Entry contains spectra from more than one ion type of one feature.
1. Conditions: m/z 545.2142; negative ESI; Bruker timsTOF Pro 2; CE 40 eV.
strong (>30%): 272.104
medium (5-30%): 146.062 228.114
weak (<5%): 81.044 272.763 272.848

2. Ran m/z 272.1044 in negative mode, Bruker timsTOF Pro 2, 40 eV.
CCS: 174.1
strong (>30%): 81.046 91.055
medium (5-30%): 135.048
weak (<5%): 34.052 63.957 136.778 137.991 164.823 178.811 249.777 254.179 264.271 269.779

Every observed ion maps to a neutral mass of 273.1107 from 545.2142 as [2M-H]-; 273.1117 from 272.1044 as [M-H]-.
1. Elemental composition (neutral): C14H15N3O3
2. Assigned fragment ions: from the [M-H]- precursor, 91.055 C7H7-, 81.046 C4H5N2-
3. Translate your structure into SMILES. Cn1nccc1C(=O)NCCc1ccc(C(=O)O)cc1
